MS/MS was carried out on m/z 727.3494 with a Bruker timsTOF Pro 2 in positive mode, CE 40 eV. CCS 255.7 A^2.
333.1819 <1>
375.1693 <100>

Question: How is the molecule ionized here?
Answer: [2M+Na]+
Question: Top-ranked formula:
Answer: C18H25FN2O4
Question: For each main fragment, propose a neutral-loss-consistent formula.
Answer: 375.1693 C18H25FN2NaO4+
